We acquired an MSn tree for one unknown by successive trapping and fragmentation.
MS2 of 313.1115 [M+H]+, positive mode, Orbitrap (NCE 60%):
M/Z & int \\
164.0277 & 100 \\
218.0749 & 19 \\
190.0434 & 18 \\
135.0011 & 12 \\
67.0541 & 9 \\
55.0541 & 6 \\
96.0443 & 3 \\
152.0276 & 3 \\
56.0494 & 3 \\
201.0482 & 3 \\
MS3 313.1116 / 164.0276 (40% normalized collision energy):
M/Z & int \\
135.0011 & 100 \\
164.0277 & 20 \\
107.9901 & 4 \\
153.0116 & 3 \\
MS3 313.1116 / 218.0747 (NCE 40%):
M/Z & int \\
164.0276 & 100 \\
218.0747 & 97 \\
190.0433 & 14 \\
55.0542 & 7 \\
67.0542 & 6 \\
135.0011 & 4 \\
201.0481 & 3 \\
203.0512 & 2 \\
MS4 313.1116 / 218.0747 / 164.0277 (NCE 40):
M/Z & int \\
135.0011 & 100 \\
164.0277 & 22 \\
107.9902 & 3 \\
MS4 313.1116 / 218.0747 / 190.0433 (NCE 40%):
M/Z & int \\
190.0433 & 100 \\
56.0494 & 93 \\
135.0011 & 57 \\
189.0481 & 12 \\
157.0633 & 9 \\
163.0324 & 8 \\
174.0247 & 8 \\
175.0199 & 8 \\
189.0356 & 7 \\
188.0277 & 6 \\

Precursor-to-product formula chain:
C16H17N4OS+, minus C9H11NO gives C7H6N3S+
C16H17N4OS+, minus C5H5NO gives C11H12N3S+, minus C4H6 gives C7H6N3S+
C16H17N4OS+, minus C5H5NO gives C11H12N3S+, minus C2H4 gives C9H8N3S+
Formula: C16H16N4OS
Smiles: c1ccc(OCC2CCN(c3ncnc4sccc34)C2)nc1
